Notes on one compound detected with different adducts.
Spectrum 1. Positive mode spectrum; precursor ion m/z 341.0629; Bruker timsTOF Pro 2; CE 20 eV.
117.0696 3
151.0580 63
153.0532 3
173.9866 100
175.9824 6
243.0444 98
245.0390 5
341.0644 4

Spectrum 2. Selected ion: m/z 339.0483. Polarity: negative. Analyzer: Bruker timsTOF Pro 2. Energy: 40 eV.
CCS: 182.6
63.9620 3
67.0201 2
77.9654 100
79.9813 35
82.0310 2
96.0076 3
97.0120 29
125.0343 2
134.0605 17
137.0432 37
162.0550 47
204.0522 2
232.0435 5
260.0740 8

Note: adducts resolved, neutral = 340.0556 from 341.0629 as [M+H]+; 340.0556 from 339.0483 as [M-H]-.
{"formula": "C14H16N2O4S2", "fragments": "from the [M-H]- precursor, 162.0550 C9H8NO2-; 137.0432 C8H9S-; 97.0120 C5H5S-; 79.9813 H2NO2S-; 77.9654 NO2S-", "smiles": "Cc1ccc(C2CCCN2C(=O)c2coc(S(N)(=O)=O)c2)s1"}
